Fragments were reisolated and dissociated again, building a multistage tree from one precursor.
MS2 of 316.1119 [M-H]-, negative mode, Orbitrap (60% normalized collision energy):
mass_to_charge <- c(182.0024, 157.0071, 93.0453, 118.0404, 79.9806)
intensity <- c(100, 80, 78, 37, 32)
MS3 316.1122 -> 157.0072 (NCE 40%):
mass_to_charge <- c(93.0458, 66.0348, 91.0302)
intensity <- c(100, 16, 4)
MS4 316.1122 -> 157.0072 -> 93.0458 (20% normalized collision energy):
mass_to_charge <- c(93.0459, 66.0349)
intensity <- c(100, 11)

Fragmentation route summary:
C16H18N3O2S- -(C11H13N)-> C5H5N2O2S- -(O2S)-> C5H5N2-
1. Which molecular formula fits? C16H19N3O2S
2. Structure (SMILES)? NS(=O)(=O)c1cccnc1NCC1(c2ccccc2)CCC1
